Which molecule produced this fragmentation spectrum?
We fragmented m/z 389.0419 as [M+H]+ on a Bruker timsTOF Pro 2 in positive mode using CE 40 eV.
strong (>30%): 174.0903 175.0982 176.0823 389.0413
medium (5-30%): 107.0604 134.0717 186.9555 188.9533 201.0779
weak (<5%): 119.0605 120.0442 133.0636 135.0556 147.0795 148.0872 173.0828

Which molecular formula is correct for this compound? C17H14BrFN4O
Compound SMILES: c1(CC(=O)Nc2ccc(-c3nc(C)n[nH]3)cc2)cc(F)ccc1Br
